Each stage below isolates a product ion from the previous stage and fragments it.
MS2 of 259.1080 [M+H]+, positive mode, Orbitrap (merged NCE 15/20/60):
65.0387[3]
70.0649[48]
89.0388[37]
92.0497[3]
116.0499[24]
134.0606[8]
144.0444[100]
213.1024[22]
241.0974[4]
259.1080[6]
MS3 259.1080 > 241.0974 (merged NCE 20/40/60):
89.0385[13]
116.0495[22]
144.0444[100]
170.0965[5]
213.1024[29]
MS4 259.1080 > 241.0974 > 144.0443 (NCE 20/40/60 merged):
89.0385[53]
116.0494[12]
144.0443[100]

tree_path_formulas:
C14H15N2O3+ -(H2O)-> C14H13N2O2+ -(C5H7NO)-> C9H6NO+
Q: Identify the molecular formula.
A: C14H14N2O3
Q: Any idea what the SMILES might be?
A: O=C(NC1(C(=O)O)CCC1)c1cc2ccccc2[nH]1
